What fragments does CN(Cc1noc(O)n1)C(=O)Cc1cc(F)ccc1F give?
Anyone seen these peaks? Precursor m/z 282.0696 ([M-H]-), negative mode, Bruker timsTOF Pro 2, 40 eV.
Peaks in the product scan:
<pre>
• m/z: 127.036 h: 8
• m/z: 128.046 h: 100
• m/z: 153.015 h: 3
</pre>
